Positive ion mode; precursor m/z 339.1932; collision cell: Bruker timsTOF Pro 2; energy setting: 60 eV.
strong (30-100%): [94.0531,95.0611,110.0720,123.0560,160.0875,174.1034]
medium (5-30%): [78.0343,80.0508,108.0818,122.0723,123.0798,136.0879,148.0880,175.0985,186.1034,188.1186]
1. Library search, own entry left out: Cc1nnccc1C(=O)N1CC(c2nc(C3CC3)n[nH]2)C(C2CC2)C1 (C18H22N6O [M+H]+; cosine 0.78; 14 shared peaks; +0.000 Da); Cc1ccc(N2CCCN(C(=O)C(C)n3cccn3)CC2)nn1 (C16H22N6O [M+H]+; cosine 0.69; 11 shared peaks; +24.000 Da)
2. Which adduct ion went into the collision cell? [M+H]+
3. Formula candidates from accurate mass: C15H31O6P (+0.3 ppm), C18H22N6O (+1.2 ppm), C11H27N6O4P (+8.2 ppm); 36 CHNOPSFCl formulas within 10 ppm
4. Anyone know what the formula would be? C18H22N6O
5. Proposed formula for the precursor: C18H23N6O+
6. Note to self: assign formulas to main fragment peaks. 123.0560 C6H7N2O+; 110.0720 C5H8N3+; 95.0611 C5H7N2+
7. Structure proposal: Cc1cc(C(=O)N2CC(c3nc(C4CC4)n[nH]3)C(C3CC3)C2)cnn1
8. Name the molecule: 5-[(3R,4R)-3-cyclopropyl-4-(3-cyclopropyl-1H-1,2,4-triazol-5-yl)pyrrolidine-1-carbonyl]-3-methylpyridazine
